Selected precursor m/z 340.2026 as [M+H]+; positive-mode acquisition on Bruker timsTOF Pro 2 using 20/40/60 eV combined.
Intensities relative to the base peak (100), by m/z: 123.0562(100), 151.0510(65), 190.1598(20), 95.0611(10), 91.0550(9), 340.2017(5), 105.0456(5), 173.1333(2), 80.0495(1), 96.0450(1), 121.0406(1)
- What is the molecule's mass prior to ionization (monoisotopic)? 339.1947
- Which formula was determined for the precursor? C20H26N3O2+
- Major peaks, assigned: 190.1598 C13H20N+; 151.0510 C7H7N2O2+; 123.0562 C6H7N2O+; 105.0456 C6H5N2+; 95.0611 C5H7N2+; 91.0550 C7H7+
- Neutral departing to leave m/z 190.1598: C7H6N2O2
- Molecular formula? C20H25N3O2
- In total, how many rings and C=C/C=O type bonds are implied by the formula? 10
- Top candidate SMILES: Cc1ccc(=O)n(CC(=O)NCC2(Cc3ccccc3)CCCC2)n1
